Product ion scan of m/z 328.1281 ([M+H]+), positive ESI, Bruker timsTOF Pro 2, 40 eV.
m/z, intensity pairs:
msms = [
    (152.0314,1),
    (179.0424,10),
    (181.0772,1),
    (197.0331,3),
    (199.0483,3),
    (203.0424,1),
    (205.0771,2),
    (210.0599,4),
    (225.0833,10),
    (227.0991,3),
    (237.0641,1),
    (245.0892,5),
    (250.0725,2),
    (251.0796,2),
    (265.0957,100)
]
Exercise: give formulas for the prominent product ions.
265.0957 C14H12F3N2+, 245.0892 C11H12F3N2O+, 210.0599 C10H8F2N2O+
Determine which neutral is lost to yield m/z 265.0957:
CH5NO2
Formula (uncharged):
C15H16F3N3O2
Total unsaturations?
8
Please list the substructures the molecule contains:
amide, alcohol, aniline nitrogen, nitrile, benzene ring, piperidine, trifluoromethyl
Q: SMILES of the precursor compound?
c1(C(F)(F)F)ccc(N2CCCC(O)(CC(N)=O)C2)cc1C#N
